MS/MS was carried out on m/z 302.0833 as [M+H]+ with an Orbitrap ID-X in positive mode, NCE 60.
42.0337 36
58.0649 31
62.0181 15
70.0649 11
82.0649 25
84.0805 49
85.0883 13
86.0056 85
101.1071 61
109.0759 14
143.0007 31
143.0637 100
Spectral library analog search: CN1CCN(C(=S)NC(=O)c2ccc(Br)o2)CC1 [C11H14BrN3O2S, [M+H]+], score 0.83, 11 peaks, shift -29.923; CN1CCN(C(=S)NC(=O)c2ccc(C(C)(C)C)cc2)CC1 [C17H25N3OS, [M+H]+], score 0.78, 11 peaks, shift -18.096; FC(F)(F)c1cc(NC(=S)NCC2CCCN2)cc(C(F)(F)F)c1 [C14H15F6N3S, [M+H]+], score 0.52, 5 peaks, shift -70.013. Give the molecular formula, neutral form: C11H16ClN5OS. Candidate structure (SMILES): CN1CCN(C(=S)NC(=O)c2nn(C)cc2Cl)CC1.
